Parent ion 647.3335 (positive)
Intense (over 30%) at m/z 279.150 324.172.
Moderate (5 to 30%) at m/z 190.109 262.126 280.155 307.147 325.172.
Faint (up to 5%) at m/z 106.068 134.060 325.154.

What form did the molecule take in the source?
[2M+H]+
Which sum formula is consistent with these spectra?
C19H21N3O2
Assign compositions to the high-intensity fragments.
324.172 C19H22N3O2+; 279.150 C18H19N2O+; 134.060 C8H8NO+
Output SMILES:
CC1CC(C(N)=O)c2ccccc2N1Cc1ccc(C(N)=O)cc1
Which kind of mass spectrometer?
Bruker timsTOF Pro 2
Which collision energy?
stepped 20/40/60 eV
CCS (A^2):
244.8
